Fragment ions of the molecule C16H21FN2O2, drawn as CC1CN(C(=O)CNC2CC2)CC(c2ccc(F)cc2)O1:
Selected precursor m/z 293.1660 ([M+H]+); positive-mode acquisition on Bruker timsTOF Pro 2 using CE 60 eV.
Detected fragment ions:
above 30% of base peak: m/z 70.0660	103.0549	109.0455	148.0561
5-30%: m/z 77.0392	101.0393	121.0455	122.0529	123.0609	135.0526	136.0562	146.0530
